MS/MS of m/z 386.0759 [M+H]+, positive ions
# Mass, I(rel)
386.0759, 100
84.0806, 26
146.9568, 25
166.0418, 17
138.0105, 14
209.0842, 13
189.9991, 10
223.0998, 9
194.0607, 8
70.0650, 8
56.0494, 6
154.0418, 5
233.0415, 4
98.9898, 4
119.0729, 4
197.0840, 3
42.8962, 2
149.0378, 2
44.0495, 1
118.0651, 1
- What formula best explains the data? C16H20ClN3O2S2
- Assign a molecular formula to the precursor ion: C16H21ClN3O2S2+
- Assign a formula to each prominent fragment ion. 223.0998 C12H16ClN2+, 209.0842 C11H14ClN2+, 189.9991 C6H8NO2S2+, 166.0418 C9H9ClN+, 146.9568 C4H3O2S2+, 138.0105 C7H5ClN+, 84.0806 C5H10N+, 70.0650 C4H8N+
- Groups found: tertiary amine, aniline nitrogen, sulfonamide, benzene ring, piperazine, thiophene, aryl chloride
- Annotation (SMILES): O=S(=O)(NCCN1CCN(c2ccc(Cl)cc2)CC1)c1cccs1
- Instrument: Orbitrap ID-X
- CE: NCE 20/45/60 merged
